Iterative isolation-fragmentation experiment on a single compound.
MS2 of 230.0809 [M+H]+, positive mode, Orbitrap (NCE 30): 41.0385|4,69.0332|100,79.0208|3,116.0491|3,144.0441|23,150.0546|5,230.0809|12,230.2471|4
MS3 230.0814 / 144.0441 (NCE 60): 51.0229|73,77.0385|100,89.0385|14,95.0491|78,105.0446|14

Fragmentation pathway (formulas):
C13H12NO3+, minus C4H6O2 gives C9H6NO+
{"formula": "C13H11NO3", "smiles": "c1(-c2ccccc2)noc(C2CC2)c1C(=O)O"}
